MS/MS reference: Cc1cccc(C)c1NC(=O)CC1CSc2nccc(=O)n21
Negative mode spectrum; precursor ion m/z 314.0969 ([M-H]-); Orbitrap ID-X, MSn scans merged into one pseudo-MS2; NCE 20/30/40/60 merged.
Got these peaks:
w (0-5%): [73.012 [C3H5S-]	125.989 [C4H2N2OS-]]
m (5-30%): [126.997 [C4H3N2OS-]	167.028 [C7H7N2OS-]]
s (30-100%): [57.976	145.077	214.098]
